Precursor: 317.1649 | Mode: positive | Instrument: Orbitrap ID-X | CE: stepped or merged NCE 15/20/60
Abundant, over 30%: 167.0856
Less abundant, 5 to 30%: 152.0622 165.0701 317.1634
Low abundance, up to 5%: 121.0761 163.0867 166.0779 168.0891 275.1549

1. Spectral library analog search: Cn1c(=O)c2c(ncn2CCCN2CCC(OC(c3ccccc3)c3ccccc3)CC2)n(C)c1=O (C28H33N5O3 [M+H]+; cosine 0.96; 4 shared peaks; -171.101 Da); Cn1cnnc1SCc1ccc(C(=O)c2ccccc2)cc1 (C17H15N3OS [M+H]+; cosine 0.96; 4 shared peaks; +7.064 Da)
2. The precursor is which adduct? [M+H]+
3. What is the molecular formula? C21H20N2O
4. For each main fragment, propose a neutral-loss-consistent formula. 167.0856 C13H11+; 165.0701 C13H9+; 163.0867 C9H11N2O+; 152.0622 C12H8+
5. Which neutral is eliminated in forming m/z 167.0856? C8H10N2O
6. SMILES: CC(=O)Nc1ccc(NCc2ccc(-c3ccccc3)cc2)cc1
7. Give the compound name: N-{4-[([1,1'-biphenyl]-4-ylmethyl)amino]phenyl}acetamide
